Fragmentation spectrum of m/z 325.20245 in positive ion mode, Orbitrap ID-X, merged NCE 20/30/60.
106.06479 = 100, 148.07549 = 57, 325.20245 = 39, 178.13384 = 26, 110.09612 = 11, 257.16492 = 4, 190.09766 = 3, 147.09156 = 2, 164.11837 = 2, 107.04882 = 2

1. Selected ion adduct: [M+H]+
2. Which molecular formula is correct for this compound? C19H24N4O
3. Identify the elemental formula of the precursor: C19H25N4O+
4. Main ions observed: 257.16492 C16H21N2O+, 178.13384 C10H16N3+, 148.07549 C9H10NO+, 110.09612 C7H12N+, 106.06479 C7H8N+
5. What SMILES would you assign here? N(C(C)=O)c1ccc(CN2C3CCC2CC(n2cccn2)C3)cc1
